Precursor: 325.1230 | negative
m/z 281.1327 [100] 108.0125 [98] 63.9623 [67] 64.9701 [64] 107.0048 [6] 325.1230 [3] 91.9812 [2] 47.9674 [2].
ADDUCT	[M-H]-
FORMULA	C15H22N2O4S
FRAGMENTS	281.1327 C14H21N2O2S-, 108.0125 C2H6NO2S-, 107.0048 C2H5NO2S-, 64.9701 HO2S-, 63.9623 O2S-
NEUTRAL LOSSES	CO2 (carbon dioxide) to 281.1327
SMILES	Cc1ccccc1C(C(=O)O)N1CCC(S(=O)(=O)NCC)C1
INSTRUMENT	Orbitrap ID-X, MSn scans merged into one pseudo-MS2
COLLISION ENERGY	merged NCE 15/20/40/60
